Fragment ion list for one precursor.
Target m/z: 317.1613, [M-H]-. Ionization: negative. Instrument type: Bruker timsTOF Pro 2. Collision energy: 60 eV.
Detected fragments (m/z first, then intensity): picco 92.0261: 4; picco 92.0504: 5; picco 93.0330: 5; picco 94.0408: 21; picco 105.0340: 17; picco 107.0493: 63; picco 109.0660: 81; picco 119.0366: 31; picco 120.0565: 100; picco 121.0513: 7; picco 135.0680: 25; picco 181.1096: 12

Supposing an [M-H]- ion, M works out to 317.1613 + 1.0073 = 318.1686 Da.
Mass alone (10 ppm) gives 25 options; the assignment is C16H22N4O3, error -1.9 ppm, RDBE 8.
Annotated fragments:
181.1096 C8H13N4O-, loss of C8H8O2
135.0680 C6H7N4-, loss of C10H14O3
120.0565 C6H6N3-, loss of C10H15NO3
109.0660 C7H9O-, loss of C9H12N4O2
107.0493 C7H7O-, loss of C9H14N4O2
105.0340 C7H5O-, loss of C9H16N4O2
94.0408 C4H4N3-, loss of C12H17NO3
Everything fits 5-ethyl-N,3-dimethyl-N-{[(2S,3S)-3-(1H-1,2,4-triazol-5-yl)oxolan-2-yl]methyl}furan-2-carboxamide, C16H22N4O3, SMILES C1(c2ncn[nH]2)CCOC1CN(C)C(=O)c1oc(CC)cc1C.
